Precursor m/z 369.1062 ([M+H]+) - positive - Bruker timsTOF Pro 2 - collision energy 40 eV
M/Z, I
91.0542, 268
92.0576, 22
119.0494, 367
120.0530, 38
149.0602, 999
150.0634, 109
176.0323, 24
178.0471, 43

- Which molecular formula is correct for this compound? C17H15F3N2O4
- What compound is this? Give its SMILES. O=C(NCCc1ccc2c(c1)OCO2)Nc1ccc(OC(F)(F)F)cc1
- Name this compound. 3-[2-(1,3-dioxaindan-5-yl)ethyl]-1-[4-(trifluoromethoxy)phenyl]urea
